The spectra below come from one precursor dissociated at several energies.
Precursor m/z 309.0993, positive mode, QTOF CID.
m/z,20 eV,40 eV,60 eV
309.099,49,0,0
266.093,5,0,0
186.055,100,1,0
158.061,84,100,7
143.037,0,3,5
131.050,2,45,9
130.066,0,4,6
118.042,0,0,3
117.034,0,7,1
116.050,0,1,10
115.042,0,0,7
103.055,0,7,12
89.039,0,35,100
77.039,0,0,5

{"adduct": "[M+H]+", "fragments": "158.061 C10H8NO+", "formula": "C16H12N4O3", "smiles": "Cc1ocnc1-c1noc(-c2cc3ccccc3c(=O)n2C)n1"}
